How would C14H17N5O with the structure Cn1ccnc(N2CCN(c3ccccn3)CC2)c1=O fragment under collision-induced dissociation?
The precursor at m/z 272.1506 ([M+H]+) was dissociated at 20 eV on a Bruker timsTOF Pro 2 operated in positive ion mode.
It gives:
121.0770	36	C7H9N2+
147.0928	8	C9H11N2+
152.0829	58	C7H10N3O+
229.1091	3	C12H13N4O+
272.1518	100	C14H18N5O+
Collision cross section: 156.5
